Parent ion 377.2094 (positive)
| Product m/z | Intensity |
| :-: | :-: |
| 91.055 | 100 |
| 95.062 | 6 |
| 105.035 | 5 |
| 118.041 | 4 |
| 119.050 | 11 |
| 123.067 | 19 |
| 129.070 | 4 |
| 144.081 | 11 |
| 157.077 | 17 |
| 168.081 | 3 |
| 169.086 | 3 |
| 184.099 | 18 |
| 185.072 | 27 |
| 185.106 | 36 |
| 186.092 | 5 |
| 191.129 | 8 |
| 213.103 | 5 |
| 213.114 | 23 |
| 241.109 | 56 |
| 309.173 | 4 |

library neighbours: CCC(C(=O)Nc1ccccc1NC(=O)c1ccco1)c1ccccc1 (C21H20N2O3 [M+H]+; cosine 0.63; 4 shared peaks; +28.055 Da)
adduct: [M+H]+
candidate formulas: C15H29ClF4N4 (+1.2 ppm), C20H29ClN4O (-2.3 ppm), C21H24N6O (+2.6 ppm), C13H28F4N6S (-2.9 ppm), C16H24F4N6 (+6.0 ppm); 57 CHNOPSFCl formulas within 10 ppm
formula: C21H24N6O
diagnostic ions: 105.035 = benzoyl; 91.055 = benzyl/tropylium
smiles: CC1CC(n2nnc3c2CN(C(=O)c2ccc(Cn4cccn4)cc2)CC3)C1
instrument: Bruker timsTOF Pro 2
collision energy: 40 eV
ccs: 195.1
